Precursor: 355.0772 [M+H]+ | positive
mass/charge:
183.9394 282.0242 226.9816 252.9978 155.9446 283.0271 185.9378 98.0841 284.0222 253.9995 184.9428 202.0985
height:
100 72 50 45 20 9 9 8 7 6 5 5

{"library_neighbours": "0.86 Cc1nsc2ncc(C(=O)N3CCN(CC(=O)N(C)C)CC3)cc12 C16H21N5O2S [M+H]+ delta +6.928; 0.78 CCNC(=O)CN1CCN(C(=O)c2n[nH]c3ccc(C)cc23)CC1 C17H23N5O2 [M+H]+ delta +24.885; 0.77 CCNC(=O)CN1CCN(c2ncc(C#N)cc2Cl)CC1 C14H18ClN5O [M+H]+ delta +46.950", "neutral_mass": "354.0691", "formula": "C14H19BrN4O2", "precursor_ion": "C14H20BrN4O2+", "fragments": "282.0242 C11H13BrN3O+; 252.9978 C10H10BrN2O+; 226.9816 C8H8BrN2O+; 183.9394 C6H3BrNO+; 155.9446 C5H3BrN+", "rdbe": "7", "groups": "amide, tertiary amine, pyridine, piperazine, aryl bromide", "smiles": "CN(C)C(=O)CN1CCN(C(=O)c2cncc(Br)c2)CC1", "instrument": "Bruker timsTOF Pro 2", "collision_energy": "40 eV", "ccs": "182.1"}
